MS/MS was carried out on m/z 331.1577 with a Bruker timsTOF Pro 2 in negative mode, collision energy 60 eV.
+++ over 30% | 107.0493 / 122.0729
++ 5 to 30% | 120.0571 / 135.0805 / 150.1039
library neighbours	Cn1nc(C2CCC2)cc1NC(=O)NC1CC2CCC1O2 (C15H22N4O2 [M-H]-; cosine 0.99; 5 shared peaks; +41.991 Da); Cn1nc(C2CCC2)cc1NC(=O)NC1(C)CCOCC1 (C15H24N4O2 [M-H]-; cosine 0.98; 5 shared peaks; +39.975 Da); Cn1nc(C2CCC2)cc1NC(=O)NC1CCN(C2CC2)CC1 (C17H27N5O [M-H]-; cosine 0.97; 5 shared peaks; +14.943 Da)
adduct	[M-H]-
neutral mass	332.1649
candidate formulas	C17H21FN4O2 (+0.4 ppm), C17H29FOS2 (+1.8 ppm), C14H25ClF4N2 (+2.2 ppm), C14H25FN4O2S (-9.8 ppm); 40 CHNOPSFCl formulas within 10 ppm
formula	C17H21FN4O2
smiles	c1(F)cc(CNC(=O)Nc2cc(C3CCC3)nn2C)cc(OC)c1
